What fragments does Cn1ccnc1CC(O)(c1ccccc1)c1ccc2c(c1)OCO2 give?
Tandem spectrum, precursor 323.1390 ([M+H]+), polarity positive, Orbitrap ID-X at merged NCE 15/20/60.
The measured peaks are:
83.0602(0.04)(C4H7N2+) 165.0698(0.08)(C13H9+) 170.0837(0.09)(C11H10N2+) 183.0917(0.04)(C12H11N2+) 214.0736(0.11)(C12H10N2O2+) 247.1229(0.07)(C17H15N2+) 305.1283(1.00)(C19H17N2O2+) 323.1381(0.05)(C19H19N2O3+)
